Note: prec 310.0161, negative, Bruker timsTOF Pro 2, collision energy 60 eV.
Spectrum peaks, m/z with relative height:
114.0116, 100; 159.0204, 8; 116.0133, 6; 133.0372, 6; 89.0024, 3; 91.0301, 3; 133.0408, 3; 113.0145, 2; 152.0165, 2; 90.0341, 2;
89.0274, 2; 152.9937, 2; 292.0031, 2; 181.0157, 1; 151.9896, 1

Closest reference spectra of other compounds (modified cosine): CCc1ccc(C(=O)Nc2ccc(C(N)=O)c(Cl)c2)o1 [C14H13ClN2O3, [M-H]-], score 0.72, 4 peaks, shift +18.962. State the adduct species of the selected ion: [M-H]-. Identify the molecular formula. C13H11Cl2N3O2. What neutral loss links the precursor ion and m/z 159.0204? C5H7Cl2N. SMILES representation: Cn1cc(Cl)cc1C(=O)Nc1ccc(C(N)=O)c(Cl)c1.
